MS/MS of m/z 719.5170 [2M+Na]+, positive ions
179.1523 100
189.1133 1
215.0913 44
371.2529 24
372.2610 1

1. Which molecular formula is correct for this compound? C18H32N6O
2. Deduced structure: CCC1CCCCN1CCNC(=O)Nc1ncn(C2CCCCC2)n1
3. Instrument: Bruker timsTOF Pro 2
4. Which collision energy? 60 eV
5. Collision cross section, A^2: 281.0
